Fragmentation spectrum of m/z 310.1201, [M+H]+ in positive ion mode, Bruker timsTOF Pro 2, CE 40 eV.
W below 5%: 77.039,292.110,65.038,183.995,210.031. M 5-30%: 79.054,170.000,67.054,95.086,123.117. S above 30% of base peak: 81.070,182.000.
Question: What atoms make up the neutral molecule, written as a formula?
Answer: C12H18F3N3OS
Question: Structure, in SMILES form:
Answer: C1CCCC(CCCNc2nnc(C(F)(F)F)s2)C1O
